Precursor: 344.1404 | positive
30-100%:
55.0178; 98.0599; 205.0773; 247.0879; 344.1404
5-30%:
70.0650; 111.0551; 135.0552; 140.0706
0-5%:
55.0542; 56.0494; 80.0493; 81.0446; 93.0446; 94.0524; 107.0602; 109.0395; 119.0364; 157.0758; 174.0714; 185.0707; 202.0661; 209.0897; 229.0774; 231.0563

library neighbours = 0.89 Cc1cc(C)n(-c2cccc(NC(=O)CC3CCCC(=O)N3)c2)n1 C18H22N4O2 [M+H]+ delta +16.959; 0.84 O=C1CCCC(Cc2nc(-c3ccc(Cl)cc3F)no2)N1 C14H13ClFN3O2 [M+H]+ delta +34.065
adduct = [M+H]+
formula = C18H18FN3O3
fragments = 247.0879 C13H12FN2O2+; 205.0773 C11H10FN2O+; 98.0599 C5H8NO+; 70.0650 C4H8N+; 55.0178 C3H3O+
smiles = O=C(CC1CCCC(=O)N1)Nc1ccc(Oc2ccccc2F)nc1
instrument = Orbitrap ID-X
collision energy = NCE 20/30/60 merged
